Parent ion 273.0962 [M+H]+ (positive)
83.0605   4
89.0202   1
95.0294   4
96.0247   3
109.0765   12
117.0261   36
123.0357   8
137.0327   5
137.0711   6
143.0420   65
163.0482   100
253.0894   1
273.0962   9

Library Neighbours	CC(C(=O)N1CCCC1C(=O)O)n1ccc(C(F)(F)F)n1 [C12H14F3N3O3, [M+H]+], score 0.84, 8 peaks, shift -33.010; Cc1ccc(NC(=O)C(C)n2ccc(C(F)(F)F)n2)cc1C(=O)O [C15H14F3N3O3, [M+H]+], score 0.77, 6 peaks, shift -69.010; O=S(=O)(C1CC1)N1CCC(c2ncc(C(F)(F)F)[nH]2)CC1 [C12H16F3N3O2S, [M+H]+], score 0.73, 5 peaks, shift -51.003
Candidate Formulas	C11H11F3N4O (+1.6 ppm), C8H21ClN4S2 (-2.5 ppm), C7H18FN4O2PS (+6.3 ppm); 31 CHNOPSFCl formulas within 10 ppm
Formula	C11H11F3N4O
Fragments	163.0482 C6H6F3N2+; 143.0420 C6H5F2N2+; 137.0711 C7H9N2O+; 137.0327 C4H4F3N2+; 123.0357 C6H4FN2+; 117.0261 C4H3F2N2+; 109.0765 C6H9N2+; 83.0605 C4H7N2+
Groups	pyrazole; trifluoromethyl
Smiles	C1(c2noc(C(C)n3ccc(C(F)(F)F)n3)n2)CC1
Instrument	Bruker timsTOF Pro 2
Collision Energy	20/40/60 eV combined
Ccs	154.5
